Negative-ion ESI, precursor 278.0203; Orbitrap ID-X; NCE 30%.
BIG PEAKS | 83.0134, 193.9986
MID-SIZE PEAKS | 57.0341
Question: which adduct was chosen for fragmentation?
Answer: [M-H]-
Question: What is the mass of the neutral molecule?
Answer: 279.0274
Question: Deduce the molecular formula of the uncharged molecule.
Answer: C11H9ClF3NO2
Question: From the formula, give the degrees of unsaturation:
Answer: 6
Question: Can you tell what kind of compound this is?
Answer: Benzenoids > Benzene and substituted derivatives > Trifluoromethylbenzenes
Question: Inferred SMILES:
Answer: CC(=O)CC(=O)Nc1ccc(Cl)c(C(F)(F)F)c1
Question: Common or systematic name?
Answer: Fasentin
